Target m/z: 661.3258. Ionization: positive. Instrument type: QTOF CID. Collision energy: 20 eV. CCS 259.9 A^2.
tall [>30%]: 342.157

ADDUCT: [2M+Na]+
FORMULA: C20H21N3O
FRAGMENTS: 342.157 C20H21N3NaO+
